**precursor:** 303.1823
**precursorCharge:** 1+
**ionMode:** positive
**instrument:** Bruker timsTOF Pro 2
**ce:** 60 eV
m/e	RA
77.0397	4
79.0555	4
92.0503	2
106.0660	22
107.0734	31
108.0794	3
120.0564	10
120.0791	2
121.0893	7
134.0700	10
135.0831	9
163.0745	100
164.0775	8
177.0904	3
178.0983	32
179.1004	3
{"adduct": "[M+H]+", "precursor_ion": "C16H23N4O2+", "formula": "C16H22N4O2", "smiles": "Cc1cc(C)c2c(OCC(=O)NC3CCCC3)nn(C)c2n1"}
